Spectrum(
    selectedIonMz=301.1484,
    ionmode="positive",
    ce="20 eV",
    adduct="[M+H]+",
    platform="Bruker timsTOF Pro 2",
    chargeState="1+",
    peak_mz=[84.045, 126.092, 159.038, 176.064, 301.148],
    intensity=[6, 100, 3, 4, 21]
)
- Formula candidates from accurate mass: C12H23ClF2N2O2 (-1.6 ppm), C13H18F2N4O2 (+4.5 ppm), C8H16F4N8 (-7.6 ppm); 30 CHNOPSFCl formulas within 10 ppm
- Identify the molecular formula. C13H18F2N4O2
- Parent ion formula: C13H19F2N4O2+
- Interpreted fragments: 176.064 C6H8F2N3O+, 126.092 C7H12NO+, 84.045 C4H6NO+
- Annotated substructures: amide; lactam; pyrazole
- Give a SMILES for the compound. CC(C)N1CC(NC(=O)c2cc(C(F)F)n(C)n2)CC1=O
